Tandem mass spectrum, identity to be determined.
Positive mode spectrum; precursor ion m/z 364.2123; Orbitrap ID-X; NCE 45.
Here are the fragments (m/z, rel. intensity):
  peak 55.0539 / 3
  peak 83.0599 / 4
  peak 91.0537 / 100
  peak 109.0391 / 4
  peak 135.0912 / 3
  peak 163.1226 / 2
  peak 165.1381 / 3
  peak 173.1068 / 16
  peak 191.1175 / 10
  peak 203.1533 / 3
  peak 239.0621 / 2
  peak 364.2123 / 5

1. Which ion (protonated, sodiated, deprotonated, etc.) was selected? [M+H]+
2. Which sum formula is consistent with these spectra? C21H25N5O
3. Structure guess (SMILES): Cn1cc(C(=O)Nc2cnn(Cc3ccccc3)c2)c(C2CCCCC2)n1
4. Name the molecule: N-(1-benzyl-1H-pyrazol-4-yl)-3-cyclohexyl-1-methyl-1H-pyrazole-4-carboxamide
